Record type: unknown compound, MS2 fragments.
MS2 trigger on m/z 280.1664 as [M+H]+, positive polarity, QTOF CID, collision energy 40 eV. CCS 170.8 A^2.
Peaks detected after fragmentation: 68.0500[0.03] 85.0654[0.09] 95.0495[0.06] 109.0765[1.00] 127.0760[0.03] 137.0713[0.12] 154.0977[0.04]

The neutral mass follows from [M+H]+ as 280.1664 - 1.0073 = 279.1591 Da.
12 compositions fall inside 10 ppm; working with C14H21N3O3 (+3.0 ppm; RDBE 6).
Formulas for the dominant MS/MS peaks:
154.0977 C7H12N3O+, loss of C7H10O2
137.0713 C7H9N2O+, loss of C7H13NO2
127.0760 C7H11O2+, loss of C7H11N3O
109.0765 C6H9N2+, loss of C8H13NO3
95.0495 C6H7O+, loss of C8H15N3O2
85.0654 C5H9O+, loss of C9H13N3O2
Structural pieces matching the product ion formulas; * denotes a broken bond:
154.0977 *NC(=O)Cc1c(C)n[nH]c1C
137.0713 *C(=O)Cc1c(C)n[nH]c1C
127.0760 *C1(CC(=O)OC)CCC1
109.0765 *Cc1c(C)n[nH]c1C
The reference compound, COC(=O)CC1(NC(=O)Cc2c(C)n[nH]c2C)CCC1, has the formula C14H21N3O3.
